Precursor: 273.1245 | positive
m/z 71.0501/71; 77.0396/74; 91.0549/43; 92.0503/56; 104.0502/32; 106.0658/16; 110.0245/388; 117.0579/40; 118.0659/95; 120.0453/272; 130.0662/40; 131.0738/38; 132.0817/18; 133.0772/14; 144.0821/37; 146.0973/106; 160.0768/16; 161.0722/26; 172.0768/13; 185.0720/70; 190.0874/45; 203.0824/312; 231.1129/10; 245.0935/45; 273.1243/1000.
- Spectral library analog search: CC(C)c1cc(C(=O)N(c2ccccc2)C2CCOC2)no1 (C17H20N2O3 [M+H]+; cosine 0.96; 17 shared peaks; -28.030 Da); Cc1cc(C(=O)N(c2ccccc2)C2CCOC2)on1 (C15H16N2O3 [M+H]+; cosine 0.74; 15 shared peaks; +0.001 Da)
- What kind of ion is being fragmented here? [M+H]+
- Calc. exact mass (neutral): 272.1161
- Formulas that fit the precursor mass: C14H21ClO3 (-2.6 ppm), C15H16N2O3 (+4.2 ppm), C11H20F3O2P (+7.1 ppm), C10H22F2N2S2 (-7.4 ppm); 27 CHNOPSFCl formulas within 10 ppm
- Molecular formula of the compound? C15H16N2O3
- Give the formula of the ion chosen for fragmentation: C15H17N2O3+
- Fragmentation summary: 203.0824 C11H11N2O2+, 146.0973 C10H12N+, 120.0453 C7H6NO+, 118.0659 C8H8N+, 110.0245 C5H4NO2+
- Tentative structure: Cc1cc(C(=O)N(c2ccccc2)C2CCOC2)no1
- Instrument: Bruker timsTOF Pro 2
- Collision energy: 20/40/60 eV combined
